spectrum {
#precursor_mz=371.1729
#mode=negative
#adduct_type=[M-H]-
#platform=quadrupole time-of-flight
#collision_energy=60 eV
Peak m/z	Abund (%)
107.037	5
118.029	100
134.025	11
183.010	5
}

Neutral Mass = 372.1798
Formula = C19H24N4O4
Precursor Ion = C19H23N4O4-
Fragments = 183.010 C11H3O3-; 134.025 C7H4NO2-; 118.029 C7H4NO-
Groups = amide; lactam; urea; benzene ring; piperidine
Smiles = O=C1Nc2ccccc2OC1CC(=O)N1CCC(N2CCCNC2=O)CC1
